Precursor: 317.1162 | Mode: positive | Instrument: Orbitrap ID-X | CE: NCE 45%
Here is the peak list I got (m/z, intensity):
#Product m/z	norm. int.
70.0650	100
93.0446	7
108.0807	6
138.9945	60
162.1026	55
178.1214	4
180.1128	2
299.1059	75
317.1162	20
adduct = [M+H]+
formula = C16H17ClN4O
smiles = O=C(NCc1nccc(N2CCCC2)n1)c1cccc(Cl)c1
